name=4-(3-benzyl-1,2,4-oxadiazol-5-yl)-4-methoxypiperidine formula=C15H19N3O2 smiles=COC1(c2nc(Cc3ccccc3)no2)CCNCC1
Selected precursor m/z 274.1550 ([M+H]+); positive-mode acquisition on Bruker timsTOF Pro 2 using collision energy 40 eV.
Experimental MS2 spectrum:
[80.0505,5]
[82.0662,10]
[83.0502,12]
[85.0659,14]
[91.0553,100]
[110.0611,20]
[116.0503,7]
[117.0579,8]
[118.0660,5]
[156.0814,3]
[167.0736,5]
[168.0814,8]
[185.1083,7]
[195.0920,10]
[213.1031,7]
CCS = 161.5
